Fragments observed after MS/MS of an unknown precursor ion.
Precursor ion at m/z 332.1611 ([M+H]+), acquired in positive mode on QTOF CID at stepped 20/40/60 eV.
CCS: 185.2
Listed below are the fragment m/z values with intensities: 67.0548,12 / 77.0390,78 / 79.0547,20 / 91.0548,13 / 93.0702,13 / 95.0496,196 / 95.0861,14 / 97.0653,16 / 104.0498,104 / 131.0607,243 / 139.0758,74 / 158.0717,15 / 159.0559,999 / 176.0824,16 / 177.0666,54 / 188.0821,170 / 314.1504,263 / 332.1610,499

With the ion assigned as [M+H]+, the free molecule has mass 332.1611 - 1.0073 = 331.1538.
Only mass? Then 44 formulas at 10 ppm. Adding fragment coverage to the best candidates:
C17H21N3O4 +1.9 ppm, 100%
C18H17N7 -2.2 ppm, 74%
C13H25F3NO3P +4.3 ppm, 67%
C15H18FN7O -5.6 ppm, 85%
C17H22ClN5 -7.7 ppm, 77%
Formula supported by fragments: C17H21N3O4, +1.9 ppm, RDBE 9.
Which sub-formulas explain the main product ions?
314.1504 C17H20N3O3+, loss of water (H2O)
188.0821 C10H10N3O+, loss of C7H12O3
159.0559 C9H7N2O+, loss of C8H15NO3
131.0607 C8H7N2+, loss of C9H15NO4
95.0496 C6H7O+, loss of C11H15N3O3
Interpreted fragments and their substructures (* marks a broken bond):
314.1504 *C(=O)C(CNC(=O)c1cn2ccc(C)cc2n1)C1CCOCC1
188.0821 *CNC(=O)c1cn2ccc(C)cc2n1
159.0559 *C(=O)c1cn2ccc(C)cc2n1
131.0607 *c1cn2ccc(C)cc2n1
What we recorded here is 3-({7-methylimidazo[1,2-a]pyridin-2-yl}formamido)-2-(oxan-4-yl)propanoic acid, with formula C17H21N3O4 and SMILES Cc1ccn2cc(C(=O)NCC(C(=O)O)C3CCOCC3)nc2c1.
